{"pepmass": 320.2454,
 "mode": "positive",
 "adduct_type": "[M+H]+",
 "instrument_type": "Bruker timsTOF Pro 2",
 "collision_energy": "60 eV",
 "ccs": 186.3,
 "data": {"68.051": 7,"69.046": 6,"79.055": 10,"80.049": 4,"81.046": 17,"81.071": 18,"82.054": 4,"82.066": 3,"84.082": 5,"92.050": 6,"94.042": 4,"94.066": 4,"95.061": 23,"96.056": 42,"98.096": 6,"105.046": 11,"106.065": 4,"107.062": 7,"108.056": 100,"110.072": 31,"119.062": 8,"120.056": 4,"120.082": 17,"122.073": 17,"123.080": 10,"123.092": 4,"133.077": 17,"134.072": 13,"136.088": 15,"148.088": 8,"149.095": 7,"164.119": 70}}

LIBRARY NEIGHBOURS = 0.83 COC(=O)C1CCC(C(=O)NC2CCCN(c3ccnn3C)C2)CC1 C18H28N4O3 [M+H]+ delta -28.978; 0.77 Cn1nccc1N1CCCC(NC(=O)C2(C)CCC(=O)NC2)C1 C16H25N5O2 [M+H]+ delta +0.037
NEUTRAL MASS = 319.2372
FORMULA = C17H29N5O
SMILES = CC(=O)NC1CCC(NC2CCCN(c3ccnn3C)C2)CC1
